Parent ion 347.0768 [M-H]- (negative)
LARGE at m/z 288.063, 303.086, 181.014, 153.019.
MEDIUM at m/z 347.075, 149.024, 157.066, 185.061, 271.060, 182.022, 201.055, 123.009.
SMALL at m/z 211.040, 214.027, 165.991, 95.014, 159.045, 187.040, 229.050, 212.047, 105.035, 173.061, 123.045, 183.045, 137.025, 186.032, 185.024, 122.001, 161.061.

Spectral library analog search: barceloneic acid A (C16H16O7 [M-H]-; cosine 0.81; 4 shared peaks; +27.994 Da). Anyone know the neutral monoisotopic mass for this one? 348.0845. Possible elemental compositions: C17H16O8 (-1.3 ppm), C14H16N6OS2 (+4.0 ppm), C14H17FO9 (-4.6 ppm); 57 CHNOPSFCl formulas within 5 ppm. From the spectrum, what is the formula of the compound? C17H16O8. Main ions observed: 303.086 C16H15O6-, 288.063 C15H12O6-, 181.014 C8H5O5-, 153.019 C7H5O4-, 149.024 C8H5O3-. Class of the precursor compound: Diphenylethers. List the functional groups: carboxylic acid, ester, phenol, methoxy, benzene ring. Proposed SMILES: c1(O)cc(OC)cc(C(=O)OC)c1Oc1cc(C)cc(O)c1C(=O)O. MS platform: Orbitrap ID-X. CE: merged NCE 20/30/60.
